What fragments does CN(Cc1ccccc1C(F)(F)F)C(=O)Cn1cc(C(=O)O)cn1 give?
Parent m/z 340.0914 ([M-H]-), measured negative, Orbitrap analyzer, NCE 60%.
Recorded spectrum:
67.030 100 C3H3N2-
113.016 39
133.046 26
170.061 21
190.068 30
199.025 42 C9H4F3NO-
